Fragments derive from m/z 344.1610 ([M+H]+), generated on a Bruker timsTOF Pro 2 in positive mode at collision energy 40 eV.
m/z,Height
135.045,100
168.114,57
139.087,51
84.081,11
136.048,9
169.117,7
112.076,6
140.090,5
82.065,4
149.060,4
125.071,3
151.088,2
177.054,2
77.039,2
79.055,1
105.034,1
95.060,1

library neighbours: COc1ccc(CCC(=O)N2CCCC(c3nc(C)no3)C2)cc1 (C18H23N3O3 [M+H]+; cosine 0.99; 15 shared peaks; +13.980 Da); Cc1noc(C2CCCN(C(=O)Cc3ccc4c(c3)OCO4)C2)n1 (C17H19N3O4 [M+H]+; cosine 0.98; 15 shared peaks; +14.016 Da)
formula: C18H21N3O4
precursor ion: C18H22N3O4+
groups: amide; benzene ring; piperidine
smiles: Cc1noc(C2CCCN(C(=O)CCc3ccc4c(c3)OCO4)C2)n1
